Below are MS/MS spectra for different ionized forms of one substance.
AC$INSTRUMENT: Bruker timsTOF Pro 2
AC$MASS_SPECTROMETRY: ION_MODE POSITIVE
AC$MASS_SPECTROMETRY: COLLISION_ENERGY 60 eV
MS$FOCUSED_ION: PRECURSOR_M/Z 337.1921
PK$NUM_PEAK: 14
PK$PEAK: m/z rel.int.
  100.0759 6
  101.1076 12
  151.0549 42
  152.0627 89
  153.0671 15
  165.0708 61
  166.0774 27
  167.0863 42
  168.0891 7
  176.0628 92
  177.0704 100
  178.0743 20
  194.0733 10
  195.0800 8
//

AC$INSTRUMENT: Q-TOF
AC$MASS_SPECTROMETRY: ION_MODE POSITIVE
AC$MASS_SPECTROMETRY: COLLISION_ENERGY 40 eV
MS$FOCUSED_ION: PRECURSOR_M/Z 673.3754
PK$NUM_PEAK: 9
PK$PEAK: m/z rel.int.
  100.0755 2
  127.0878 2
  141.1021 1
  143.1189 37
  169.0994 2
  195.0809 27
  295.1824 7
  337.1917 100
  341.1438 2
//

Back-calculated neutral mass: 336.1848 from 337.1921 as [M+H]+; 336.1841 from 673.3754 as [2M+H]+.
{"formula": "C21H24N2O2", "fragments": "from the [2M+H]+ precursor, 337.1917 C21H25N2O2+, 295.1824 C19H23N2O+, 195.0809 C14H11O+, 143.1189 C7H15N2O+", "smiles": "c12ccccc1c(C1CC1C(=O)N1CCCN(C(C)=O)CC1)ccc2"}
